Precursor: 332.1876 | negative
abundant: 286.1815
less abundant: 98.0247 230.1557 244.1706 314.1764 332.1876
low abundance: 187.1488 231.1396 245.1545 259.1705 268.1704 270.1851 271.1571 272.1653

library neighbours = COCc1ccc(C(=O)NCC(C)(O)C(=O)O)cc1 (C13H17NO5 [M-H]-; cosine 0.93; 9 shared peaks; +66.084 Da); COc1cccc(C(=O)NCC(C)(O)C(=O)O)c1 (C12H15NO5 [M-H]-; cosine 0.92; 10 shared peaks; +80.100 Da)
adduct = [M-H]-
neutral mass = 333.1940
formula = C19H27NO4
fragments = 314.1764 C19H24NO3-; 286.1815 C18H24NO2-; 244.1706 C16H22NO-; 230.1557 C15H20NO-; 98.0247 C4H4NO2-
smiles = CC(O)(CNC(=O)c1ccc2c(c1)C(C)(C)CCC2(C)C)C(=O)O
instrument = Bruker timsTOF Pro 2
collision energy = 40 eV
ccs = 189.8
